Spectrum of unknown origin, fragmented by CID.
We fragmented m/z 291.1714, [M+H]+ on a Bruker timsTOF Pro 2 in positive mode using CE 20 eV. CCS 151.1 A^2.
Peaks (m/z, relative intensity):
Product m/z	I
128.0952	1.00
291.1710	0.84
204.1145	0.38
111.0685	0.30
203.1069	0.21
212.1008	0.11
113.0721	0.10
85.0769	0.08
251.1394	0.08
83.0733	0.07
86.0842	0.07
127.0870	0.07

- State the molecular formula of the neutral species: C16H22N2O3
- Which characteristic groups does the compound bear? amide; methoxy; primary amine; benzene ring; pyrrolidine
- Chemical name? 1-[(3R)-3-aminopyrrolidin-1-yl]-2-[2-methoxy-4-(prop-1-en-1-yl)phenoxy]ethan-1-one
- Structure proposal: CC=Cc1ccc(OCC(=O)N2CCC(N)C2)c(OC)c1
